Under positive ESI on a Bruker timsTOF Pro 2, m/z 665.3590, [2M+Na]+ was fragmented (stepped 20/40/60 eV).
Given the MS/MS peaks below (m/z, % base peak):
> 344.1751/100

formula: C17H24FN3O2
